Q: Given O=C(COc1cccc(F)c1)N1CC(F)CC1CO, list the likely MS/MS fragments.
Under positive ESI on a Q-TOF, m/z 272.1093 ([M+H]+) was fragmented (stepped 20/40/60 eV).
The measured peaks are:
75.0230   20% [C6H3+]
77.0388   11% [C6H5+]
80.0497   9% [C5H6N+]
82.0653   19% [C5H8N+]
95.0292   100% [C6H4F+]
97.0450   26% [C6H6F+]
101.0636   11% [C5H8FN+]
102.0715   55% [C5H9FN+]
120.0822   10% [C5H11FNO+]
125.0399   49% [C7H6FO+]
130.0664   11% [C6H9FNO+]
132.0822   31% [C6H11FNO+]
143.0743   34% [C7H10FNO+]
226.1040   19% [C12H14F2NO+]
254.0991   65% [C13H14F2NO2+]
272.1099   86% [C13H16F2NO3+]
Collision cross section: 159.2
